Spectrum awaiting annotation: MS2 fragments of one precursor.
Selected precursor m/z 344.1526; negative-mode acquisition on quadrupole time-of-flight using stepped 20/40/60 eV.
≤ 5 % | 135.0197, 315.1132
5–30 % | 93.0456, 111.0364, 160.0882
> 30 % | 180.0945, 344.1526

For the [M-H]- case the neutral comes to 344.1526 + 1.0073 = 345.1599 Da.
Elemental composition C17H20FN5O2 (-0.7 ppm, RDBE 10), picked from 46 formulas within 10 ppm.
Fragment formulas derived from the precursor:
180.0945 C9H11FN3-, loss of C8H8N2O2
160.0882 C9H10N3-, loss of C8H9FN2O2
135.0197 C6H3N2O2-, loss of C11H16FN3
111.0364 C5H4FN2-, loss of C12H15N3O2
93.0456 C5H5N2-, loss of C12H14FN3O2
Each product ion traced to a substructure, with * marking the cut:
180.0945 *N1CCN(c2ncccc2F)CC1
160.0882 *c1cccnc1N1CCN(*)CC1
135.0197 *Oc1ccc(NC(*)=O)cn1
111.0364 *N(*)c1ncccc1F
Formula C17H20FN5O2 - structure CCOc1ccc(NC(=O)N2CCN(c3ncccc3F)CC2)cn1.
